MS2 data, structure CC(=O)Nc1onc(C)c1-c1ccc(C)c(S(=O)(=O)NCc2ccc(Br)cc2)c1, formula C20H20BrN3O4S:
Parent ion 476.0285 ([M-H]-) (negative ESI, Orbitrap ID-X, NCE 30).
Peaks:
41.998 0.041 | 64.970 0.024 | 78.918 0.072 | 144.081 0.051 | 187.087 0.120 | 208.043 0.040 | 210.058 0.118 | 224.038 0.022 | 251.049 1.000 | 252.033 0.040 | 253.064 0.074 | 293.059 0.083 | 391.012 0.132 | 407.006 0.050 | 434.018 0.358 | 476.028 0.024
